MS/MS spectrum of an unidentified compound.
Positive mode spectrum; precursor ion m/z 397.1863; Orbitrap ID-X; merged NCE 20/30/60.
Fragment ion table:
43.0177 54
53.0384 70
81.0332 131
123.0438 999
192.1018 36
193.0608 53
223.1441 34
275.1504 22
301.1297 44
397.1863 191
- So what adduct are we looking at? [M+H]+
- Deduce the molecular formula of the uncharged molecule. C21H24N4O4
- Proposed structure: o1c(C)ccc1-c1cc(C(=O)N(C)C2CCN(C(=O)c3cc(C)oc3C)C2)[nH]n1
- Substance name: N-[1-(2,5-dimethylfuran-3-carbonyl)pyrrolidin-3-yl]-N-methyl-3-(5-methylfuran-2-yl)-1H-pyrazole-5-carboxamide
